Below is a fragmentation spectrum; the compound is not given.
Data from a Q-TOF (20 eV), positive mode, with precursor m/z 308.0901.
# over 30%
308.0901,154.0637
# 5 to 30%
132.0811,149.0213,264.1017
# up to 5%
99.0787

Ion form [M+Na]+; neutral M computed as 308.0901 - 22.9892 = 285.1009.
10 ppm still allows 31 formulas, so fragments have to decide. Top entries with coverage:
C9H15N7O2S +0.3 ppm, 100%
C13H16FNO5 -1.3 ppm, 100%
C16H15NO4 +2.7 ppm, 100%
Candidate C16H15NO4 preferred (+2.7 ppm, RDBE 10); candidates such as C9H15N7O2S achieve the same coverage only with more heteroatom kinds.
Which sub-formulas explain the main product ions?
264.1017 C15H15NNaO2+, loss of carbon dioxide (CO2)
154.0637 C9H9NNa+, loss of C7H6O4
132.0811 C9H10N+, loss of C7H5NaO4
Fragment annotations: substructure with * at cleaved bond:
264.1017 *C1c2ccccc2CCN1C(=O)c1coc(C)c1
154.0637 *C1c2ccccc2CCN1*
132.0811 *C1c2ccccc2CCN1*
What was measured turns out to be Cc1cc(C(=O)N2CCc3ccccc3C2C(=O)O)co1, i.e. C16H15NO4.
